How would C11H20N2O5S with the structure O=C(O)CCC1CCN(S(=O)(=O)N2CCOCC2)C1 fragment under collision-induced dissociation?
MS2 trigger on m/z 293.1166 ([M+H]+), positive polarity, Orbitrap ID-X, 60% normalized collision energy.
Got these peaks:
strong (>30%): 82.0649 56.0493. medium (5-30%): 86.0598 84.0441 126.0911 80.0492. weak (<5%): 88.0754 81.0697 58.0649 57.0571 55.0541.
